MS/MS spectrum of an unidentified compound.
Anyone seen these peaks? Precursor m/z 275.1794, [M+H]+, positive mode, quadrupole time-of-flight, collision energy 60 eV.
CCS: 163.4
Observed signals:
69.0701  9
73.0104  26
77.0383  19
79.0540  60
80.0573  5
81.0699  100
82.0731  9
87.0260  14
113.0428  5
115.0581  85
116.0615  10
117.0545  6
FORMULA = C13H26N2O2S
SMILES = COCC(NC(=O)NCC1(C)CCCS1)C(C)C
NAME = 3-(1-methoxy-3-methylbutan-2-yl)-1-[(2-methylthiolan-2-yl)methyl]urea
